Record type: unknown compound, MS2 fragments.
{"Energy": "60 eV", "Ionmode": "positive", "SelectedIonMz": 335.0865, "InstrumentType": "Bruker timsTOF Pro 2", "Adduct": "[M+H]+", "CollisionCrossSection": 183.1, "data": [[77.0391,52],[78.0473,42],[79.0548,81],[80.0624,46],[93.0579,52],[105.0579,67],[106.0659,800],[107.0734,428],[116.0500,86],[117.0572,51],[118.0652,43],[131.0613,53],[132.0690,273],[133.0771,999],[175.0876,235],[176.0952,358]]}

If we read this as [M+H]+, the neutral should be 335.0865 - 1.0073 = 334.0792 Da.
The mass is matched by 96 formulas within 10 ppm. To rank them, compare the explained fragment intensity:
C10H15ClN6O5 -0.1 ppm, 100%
C16H15FN2O3S +1.4 ppm, 100%
C15H14N2O7 -2.6 ppm, 100%
C12H14N8S2 +2.8 ppm, 100%
Equally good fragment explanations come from C16H15FN2O3S and C15H14N2O7. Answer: C16H15FN2O3S, with +1.4 ppm error and RDBE 10.
Key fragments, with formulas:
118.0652 C8H8N+, loss of C8H8FNO3S
117.0572 C8H7N+, loss of C8H9FNO3S
116.0500 C8H6N+, loss of C8H10FNO3S
107.0734 C7H9N+, loss of C9H7FNO3S
77.0391 C6H5+, loss of C10H11FN2O3S; phenyl
Fragment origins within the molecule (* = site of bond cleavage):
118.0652 *c1ccc2c(c1)CN(*)C2
117.0572 *c1ccc2c(c1)CN(*)C2
116.0500 *c1ccc2c(c1)CN(*)C2
77.0391 *c1ccccc1*
The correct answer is N-(2-acetyl-2,3-dihydro-1H-isoindol-5-yl)-2-fluorobenzene-1-sulfonamide, C16H15FN2O3S, SMILES CC(=O)N1Cc2ccc(NS(=O)(=O)c3ccccc3F)cc2C1.
